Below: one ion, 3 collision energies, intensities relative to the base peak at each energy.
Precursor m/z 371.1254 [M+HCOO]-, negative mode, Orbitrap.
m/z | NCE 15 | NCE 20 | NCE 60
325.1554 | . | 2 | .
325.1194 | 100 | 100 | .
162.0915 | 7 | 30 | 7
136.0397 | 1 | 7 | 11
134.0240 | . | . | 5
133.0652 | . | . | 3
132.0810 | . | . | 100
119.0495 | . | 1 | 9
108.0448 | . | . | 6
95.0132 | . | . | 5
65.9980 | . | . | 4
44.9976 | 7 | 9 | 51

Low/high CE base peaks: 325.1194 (C18H17N2O4-) / 132.0810 (C9H10N-).
{"fragments": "325.1194 C18H17N2O4-, 162.0915 C10H12NO-, 136.0397 C7H6NO2-, 132.0810 C9H10N-, 44.9976 CHO2-", "formula": "C18H18N2O4", "smiles": "c1ccc(C2CN(C(=O)Nc3ccc4c(c3)OCO4)CCO2)cc1"}
